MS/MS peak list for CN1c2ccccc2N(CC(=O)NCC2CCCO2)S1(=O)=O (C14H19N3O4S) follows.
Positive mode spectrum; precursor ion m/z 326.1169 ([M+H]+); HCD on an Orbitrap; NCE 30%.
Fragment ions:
high (30-100%): 133.076 [C8H9N2+]
mid (5-30%): 85.064 [C5H9O+]; 102.091 [C5H12NO+]
low (0-5%): 197.038 [C8H9N2O2S+]
